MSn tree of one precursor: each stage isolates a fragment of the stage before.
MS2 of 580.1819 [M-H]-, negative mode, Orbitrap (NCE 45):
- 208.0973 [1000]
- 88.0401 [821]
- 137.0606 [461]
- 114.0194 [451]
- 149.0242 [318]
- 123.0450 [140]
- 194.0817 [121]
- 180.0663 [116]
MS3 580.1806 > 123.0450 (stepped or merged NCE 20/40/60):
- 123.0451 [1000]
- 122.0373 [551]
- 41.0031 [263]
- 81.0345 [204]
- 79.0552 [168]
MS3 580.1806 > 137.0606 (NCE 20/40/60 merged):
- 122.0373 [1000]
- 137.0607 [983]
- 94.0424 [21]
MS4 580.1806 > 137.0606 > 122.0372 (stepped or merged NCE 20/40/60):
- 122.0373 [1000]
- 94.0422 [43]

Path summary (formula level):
C30H30NO11- -(C23H23NO9)-> C7H7O2-
C30H30NO11- -(C22H21NO9)-> C8H9O2- -(CH3)-> C7H6O2-
formula: C30H31NO11
class: Depsides and depsidones
smiles: COc1cc(C)c(C(=O)Oc2cc(C)c(C(=O)Oc3cc(C)c(C(=O)NC(C)C(=O)O)c(O)c3)c(OC)c2)c(OC)c1
name: Amidepsine E
